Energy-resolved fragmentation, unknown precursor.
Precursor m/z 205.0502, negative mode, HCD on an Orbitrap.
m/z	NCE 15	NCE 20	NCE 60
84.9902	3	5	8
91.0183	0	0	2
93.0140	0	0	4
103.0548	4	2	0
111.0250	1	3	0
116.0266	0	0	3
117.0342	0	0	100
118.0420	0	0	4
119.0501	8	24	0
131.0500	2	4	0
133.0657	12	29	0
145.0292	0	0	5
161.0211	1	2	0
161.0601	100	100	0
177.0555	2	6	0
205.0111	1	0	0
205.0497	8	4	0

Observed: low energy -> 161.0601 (C10H9O2-) base peak; high energy -> 117.0342 (C8H5O-) base peak.
Adduct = [M-H]-
Formula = C11H10O4
Smiles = COc1cccc2c(C)c(C(=O)O)oc12
